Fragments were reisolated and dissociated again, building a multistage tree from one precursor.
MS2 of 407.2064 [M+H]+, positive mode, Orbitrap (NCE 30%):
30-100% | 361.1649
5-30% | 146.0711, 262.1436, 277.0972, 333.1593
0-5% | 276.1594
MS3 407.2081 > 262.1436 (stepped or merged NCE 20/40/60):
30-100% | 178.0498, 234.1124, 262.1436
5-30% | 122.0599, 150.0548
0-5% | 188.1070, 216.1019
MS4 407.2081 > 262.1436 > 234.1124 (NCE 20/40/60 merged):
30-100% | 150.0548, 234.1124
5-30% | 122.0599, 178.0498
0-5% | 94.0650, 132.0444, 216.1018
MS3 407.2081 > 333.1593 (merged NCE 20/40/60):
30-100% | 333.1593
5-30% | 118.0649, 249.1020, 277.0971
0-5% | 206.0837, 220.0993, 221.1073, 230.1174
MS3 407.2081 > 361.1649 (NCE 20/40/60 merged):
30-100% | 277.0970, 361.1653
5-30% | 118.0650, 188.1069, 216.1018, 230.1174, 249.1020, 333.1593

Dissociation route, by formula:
C23H27N4O3+ -(C8H7N3)-> C15H20NO3+ -(C2H4)-> C13H16NO3+
C23H27N4O3+ -(C2H6N2O)-> C21H21N2O2+
C23H27N4O3+ -(C2H6O)-> C21H21N4O2+
- What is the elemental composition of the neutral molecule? C23H26N4O3
- Structure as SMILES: CCOC(=O)C1=C(C)NC2=C(C(=O)CC(C)(C)C2)C1c1cn(-c2ccccc2)nn1
